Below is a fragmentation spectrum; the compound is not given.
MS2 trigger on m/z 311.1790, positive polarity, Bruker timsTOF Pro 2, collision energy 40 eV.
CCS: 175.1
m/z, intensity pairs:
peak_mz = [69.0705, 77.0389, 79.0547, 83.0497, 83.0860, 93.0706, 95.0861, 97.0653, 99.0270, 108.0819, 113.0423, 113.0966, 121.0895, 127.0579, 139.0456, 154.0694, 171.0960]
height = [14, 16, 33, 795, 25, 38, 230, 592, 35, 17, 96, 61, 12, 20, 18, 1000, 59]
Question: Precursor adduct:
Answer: [M+H]+
Question: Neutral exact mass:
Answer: 310.1715
Question: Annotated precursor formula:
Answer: C16H27N2O2S+
Question: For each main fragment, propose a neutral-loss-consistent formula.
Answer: 171.0960 C8H15N2S+; 154.0694 C8H12NS+; 113.0966 C7H13O+; 97.0653 C6H9O+; 95.0861 C7H11+; 93.0706 C7H9+; 83.0497 C5H7O+; 79.0547 C6H7+
Question: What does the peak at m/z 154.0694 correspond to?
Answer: C8H12NS+
Question: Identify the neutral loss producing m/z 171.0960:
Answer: C8H12O2
Question: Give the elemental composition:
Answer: C16H26N2O2S
Question: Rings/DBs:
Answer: 5
Question: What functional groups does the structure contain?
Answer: amide; thiazole
Question: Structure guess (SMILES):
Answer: CC(C(=O)NCc1nc(C(C)(C)C)cs1)C1CCOCC1
